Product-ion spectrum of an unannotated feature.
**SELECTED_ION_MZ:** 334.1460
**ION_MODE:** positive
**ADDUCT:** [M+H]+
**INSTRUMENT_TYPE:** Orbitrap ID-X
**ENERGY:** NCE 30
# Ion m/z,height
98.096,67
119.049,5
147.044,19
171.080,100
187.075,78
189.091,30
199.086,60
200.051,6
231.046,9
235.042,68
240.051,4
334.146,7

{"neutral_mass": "333.1399", "formula": "C18H23NO3S", "groups": "sulfonamide; benzene ring", "smiles": "CCOc1ccc2cc(S(=O)(=O)N3CCCCCC3)ccc2c1", "name": "1-(6-ethoxynaphthalen-2-yl)sulfonylazepane"}
